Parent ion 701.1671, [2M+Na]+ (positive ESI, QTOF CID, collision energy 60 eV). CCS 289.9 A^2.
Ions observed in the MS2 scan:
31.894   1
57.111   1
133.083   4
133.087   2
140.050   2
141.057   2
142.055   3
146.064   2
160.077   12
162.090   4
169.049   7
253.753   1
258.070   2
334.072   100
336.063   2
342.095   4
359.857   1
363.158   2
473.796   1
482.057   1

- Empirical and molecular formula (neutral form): C17H14ClN5O
- Index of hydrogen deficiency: 13
- 2D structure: O=C(Cn1nnc(-c2cccc(Cl)c2)n1)N1CCc2ccccc21
